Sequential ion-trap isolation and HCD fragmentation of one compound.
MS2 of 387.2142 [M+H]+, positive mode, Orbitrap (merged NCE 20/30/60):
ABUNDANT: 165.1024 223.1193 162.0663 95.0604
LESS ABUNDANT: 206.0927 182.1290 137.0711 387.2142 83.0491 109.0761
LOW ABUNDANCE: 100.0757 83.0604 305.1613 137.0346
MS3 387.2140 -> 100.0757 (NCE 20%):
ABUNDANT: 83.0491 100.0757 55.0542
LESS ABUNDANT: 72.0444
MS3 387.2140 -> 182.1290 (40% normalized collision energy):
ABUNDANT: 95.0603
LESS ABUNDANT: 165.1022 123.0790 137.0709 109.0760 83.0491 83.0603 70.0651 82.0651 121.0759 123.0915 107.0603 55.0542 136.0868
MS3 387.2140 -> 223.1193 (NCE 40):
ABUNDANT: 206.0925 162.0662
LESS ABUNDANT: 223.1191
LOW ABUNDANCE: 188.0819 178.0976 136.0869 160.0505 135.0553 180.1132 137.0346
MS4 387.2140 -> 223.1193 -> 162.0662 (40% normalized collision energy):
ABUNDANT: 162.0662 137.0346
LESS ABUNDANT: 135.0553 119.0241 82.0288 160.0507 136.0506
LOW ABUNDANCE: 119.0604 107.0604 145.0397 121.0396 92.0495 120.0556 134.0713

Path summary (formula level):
C19H27N6O3+ -(C14H17N5O2)-> C5H10NO+
C19H27N6O3+ -(C10H11N3O2)-> C9H16N3O+
C19H27N6O3+ -(C9H12N2O)-> C10H15N4O2+ -(C2H7NO)-> C8H8N3O+
1. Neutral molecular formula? C19H26N6O3
2. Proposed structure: Cn1cc(C2OCCCC2NC(=O)Nc2ccc(N3CCOCC3)nc2)cn1
